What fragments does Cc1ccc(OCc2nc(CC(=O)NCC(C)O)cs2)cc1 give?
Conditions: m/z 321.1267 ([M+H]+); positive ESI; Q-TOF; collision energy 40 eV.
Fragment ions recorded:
**+++ (>30%)** 111.015 [C5H5NS+], 138.002 [C6H4NOS+], 139.009 [C6H5NOS+], 196.067 [C9H12N2OS+]
**++ (5-30%)** 70.995, 110.007 [C5H4NS+], 113.029 [C5H7NS+], 121.065 [C8H9O+], 157.020 [C6H7NO2S+], 178.056 [C9H10N2S+], 195.059 [C9H11N2OS+], 218.064 [C12H12NOS+]
